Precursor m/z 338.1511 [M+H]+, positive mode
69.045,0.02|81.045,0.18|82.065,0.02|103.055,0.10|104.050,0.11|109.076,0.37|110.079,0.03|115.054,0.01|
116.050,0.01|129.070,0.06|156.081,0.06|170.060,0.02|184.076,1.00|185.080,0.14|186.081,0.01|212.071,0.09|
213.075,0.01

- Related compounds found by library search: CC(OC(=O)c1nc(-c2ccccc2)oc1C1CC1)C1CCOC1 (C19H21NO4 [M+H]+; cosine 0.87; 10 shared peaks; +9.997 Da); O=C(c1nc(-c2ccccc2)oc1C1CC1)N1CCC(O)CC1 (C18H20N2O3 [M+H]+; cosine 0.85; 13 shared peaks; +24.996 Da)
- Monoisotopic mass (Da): 337.1426
- Anyone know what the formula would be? C19H19N3O3
- Fragment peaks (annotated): 212.071 C13H10NO2+, 184.076 C12H10NO+, 156.081 C11H10N+, 109.076 C6H9N2+, 81.045 C4H5N2+
- Neutral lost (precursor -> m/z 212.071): C6H10N2O
- Identify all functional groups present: ester, benzene ring, pyrazole
- Predicted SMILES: CC(Cn1cccn1)OC(=O)c1nc(-c2ccccc2)oc1C1CC1
- Instrument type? Bruker timsTOF Pro 2
- Collision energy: 40 eV
- Collision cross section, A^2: 180.6
